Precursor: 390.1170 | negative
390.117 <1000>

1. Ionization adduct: [M-H]-
2. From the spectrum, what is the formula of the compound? C21H15F2N5O
3. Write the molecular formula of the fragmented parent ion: C21H14F2N5O-
4. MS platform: Orbitrap ID-X
5. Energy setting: NCE 20
